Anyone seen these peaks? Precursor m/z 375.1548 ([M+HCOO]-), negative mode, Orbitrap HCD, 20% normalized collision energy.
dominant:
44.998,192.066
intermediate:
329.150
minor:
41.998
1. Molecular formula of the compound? C18H22N2O4
2. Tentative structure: CCOc1ccc(NC(=O)NCC2(O)CCCc3occc32)cc1
